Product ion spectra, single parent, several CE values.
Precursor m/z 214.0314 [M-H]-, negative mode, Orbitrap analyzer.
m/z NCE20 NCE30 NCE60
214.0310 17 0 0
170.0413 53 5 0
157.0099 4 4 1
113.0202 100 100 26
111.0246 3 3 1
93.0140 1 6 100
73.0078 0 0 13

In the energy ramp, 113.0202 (C6H3F2-) starts as the base peak and 93.0140 (C6H2F-) ends as it.
Q: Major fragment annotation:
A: 170.0413 C8H6F2NO-, 113.0202 C6H3F2-, 93.0140 C6H2F-, 73.0078 C6H-
Q: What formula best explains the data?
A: C9H7F2NO3
Q: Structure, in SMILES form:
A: O=C(O)CNC(=O)c1cc(F)cc(F)c1
